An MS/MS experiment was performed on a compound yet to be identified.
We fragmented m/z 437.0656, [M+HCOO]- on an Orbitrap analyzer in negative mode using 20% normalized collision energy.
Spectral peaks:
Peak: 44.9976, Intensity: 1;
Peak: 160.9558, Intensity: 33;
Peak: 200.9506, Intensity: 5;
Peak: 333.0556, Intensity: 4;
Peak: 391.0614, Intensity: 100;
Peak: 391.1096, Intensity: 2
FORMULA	C19H18Cl2N2O3
GROUPS	amide; lactam; benzene ring; aryl chloride
SMILES	N(C(=O)COc1ccc(Cl)cc1Cl)c1cccc(N2CCCCC2=O)c1
